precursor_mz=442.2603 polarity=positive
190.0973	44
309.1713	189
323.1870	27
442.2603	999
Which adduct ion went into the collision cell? [M+H]+. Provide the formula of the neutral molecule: C27H31N5O. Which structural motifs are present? amide, secondary amine, tertiary amine, benzene ring, pyridine, piperazine. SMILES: O=C(NCCN1CCc2ccccc2C1)c1ccnc(N2CCNC(c3ccccc3)C2)c1. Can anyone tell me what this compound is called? 2-(3-PHENYLPIPERAZIN-1-YL)-N-[2-(1,2,3,4-TETRAHYDROISOQUINOLIN-2-YL)ETHYL]PYRIDINE-4-CARBOXAMIDE. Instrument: Orbitrap ID-X. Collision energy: 20% (normalized).
